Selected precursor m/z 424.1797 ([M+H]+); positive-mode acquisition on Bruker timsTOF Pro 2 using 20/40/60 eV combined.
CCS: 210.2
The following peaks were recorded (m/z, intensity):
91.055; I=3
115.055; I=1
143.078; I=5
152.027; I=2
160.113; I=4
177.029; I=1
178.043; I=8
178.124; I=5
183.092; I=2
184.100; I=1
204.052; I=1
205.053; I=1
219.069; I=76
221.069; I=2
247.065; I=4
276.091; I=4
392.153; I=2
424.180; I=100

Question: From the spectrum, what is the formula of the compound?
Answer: C24H26ClN3O2
Question: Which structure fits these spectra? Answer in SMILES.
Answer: Cc1nn(-c2ccc(Cl)cc2)c(C)c1CC(=O)N1CCC(CO)(c2ccccc2)C1
